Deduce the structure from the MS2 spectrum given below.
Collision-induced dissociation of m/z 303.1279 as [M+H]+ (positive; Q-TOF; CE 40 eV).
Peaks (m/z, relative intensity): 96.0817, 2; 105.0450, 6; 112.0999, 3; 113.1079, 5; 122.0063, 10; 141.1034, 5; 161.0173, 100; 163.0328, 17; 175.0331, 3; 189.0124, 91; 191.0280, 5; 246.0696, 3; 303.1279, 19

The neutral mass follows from [M+H]+ as 303.1279 - 1.0073 = 302.1206 Da.
How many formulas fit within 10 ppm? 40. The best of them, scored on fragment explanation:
C9H17F3N4O4 +1.4 ppm, 89%
C15H18N4OS +1.6 ppm, 96%
C14H20ClFN2O2 +2.9 ppm, 92%
C15H18N4OS is favoured by the fragmentation data (+1.6 ppm; RDBE 9).
MS2 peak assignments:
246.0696 C12H12N3OS+, loss of C3H7N
191.0280 C9H7N2OS+, loss of C6H12N2
189.0124 C9H5N2OS+, loss of C6H14N2
163.0328 C8H7N2S+, loss of C7H12N2O
161.0173 C8H5N2S+, loss of C7H14N2O
141.1034 C7H13N2O+, loss of C8H6N2S
113.1079 C6H13N2+, loss of C9H6N2OS
105.0450 C6H5N2+, loss of C9H14N2OS
Thus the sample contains 3,5-dimethyl-1-[2-(pyridin-2-yl)-1,3-thiazole-5-carbonyl]piperazine (C15H18N4OS), drawn as CC1CN(C(=O)c2cnc(-c3ccccn3)s2)CC(C)N1.
